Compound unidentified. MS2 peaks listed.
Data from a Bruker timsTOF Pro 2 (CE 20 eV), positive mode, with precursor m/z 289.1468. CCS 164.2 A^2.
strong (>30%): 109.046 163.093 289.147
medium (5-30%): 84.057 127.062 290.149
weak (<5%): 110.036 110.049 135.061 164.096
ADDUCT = [M+H]+
FORMULA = C15H17FN4O
SMILES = Cn1ncnc1C(=O)NCC1(c2cccc(F)c2)CCC1
NAME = N-{[1-(3-fluorophenyl)cyclobutyl]methyl}-1-methyl-1H-1,2,4-triazole-5-carboxamide
